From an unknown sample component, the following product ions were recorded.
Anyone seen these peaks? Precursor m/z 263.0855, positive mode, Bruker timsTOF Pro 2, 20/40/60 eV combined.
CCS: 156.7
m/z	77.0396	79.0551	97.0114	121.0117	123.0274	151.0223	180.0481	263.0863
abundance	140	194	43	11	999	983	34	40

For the [M+H]+ case the neutral comes to 263.0855 - 1.0073 = 262.0782 Da.
formula_candidates=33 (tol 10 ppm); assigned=C13H14N2O2S; error=+2.4 ppm; rdbe=8
Taking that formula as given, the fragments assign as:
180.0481 C9H10NOS+, loss of C4H5NO
151.0223 C8H7OS+, loss of C5H8N2O
123.0274 C7H7S+, loss of C6H8N2O2
97.0114 C5H5S+, loss of C8H10N2O2
Q: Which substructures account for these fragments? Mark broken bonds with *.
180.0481 *CNC(=O)c1sccc1C1CC1
151.0223 *C(=O)c1sccc1C1CC1
123.0274 *c1sccc1C1CC1
Structure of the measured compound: 3-cyclopropyl-N-[(5-methyl-1,2-oxazol-3-yl)methyl]thiophene-2-carboxamide, C13H14N2O2S, n1oc(C)cc1CNC(=O)c1sccc1C1CC1.
